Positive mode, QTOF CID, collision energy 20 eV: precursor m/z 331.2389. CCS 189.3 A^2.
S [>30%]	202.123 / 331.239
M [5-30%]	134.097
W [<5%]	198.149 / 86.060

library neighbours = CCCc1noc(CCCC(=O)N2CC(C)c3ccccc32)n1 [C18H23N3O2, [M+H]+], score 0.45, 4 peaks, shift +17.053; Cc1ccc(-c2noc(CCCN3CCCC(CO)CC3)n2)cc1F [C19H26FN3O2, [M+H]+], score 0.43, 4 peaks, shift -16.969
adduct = [M+H]+
candidate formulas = C20H30N2O2 (+2.7 ppm), C15H31ClN6 (+5.3 ppm), C13H27FN8O (+7.4 ppm), C15H28F2N6 (-8.3 ppm); 13 CHNOPSFCl formulas within 10 ppm
formula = C20H30N2O2
smiles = CC1CC(NCCCC(=O)N2CCc3ccccc3C2)CC(C)O1
